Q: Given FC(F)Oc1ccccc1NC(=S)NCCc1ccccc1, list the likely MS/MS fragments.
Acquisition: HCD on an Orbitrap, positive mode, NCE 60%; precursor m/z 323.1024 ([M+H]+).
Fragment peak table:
BEGIN PEAKS
65.0382,2 C5H5+
79.0538,11 C6H7+
92.0490,7 C6H6N+
95.0488,3 C6H7O+
103.0538,9 C8H7+
105.0694,100 C8H9+
120.0439,41 C7H6NO+
130.0647,3
134.0055,7 C7H4NS+
152.0160,4 C7H6NOS+
END PEAKS
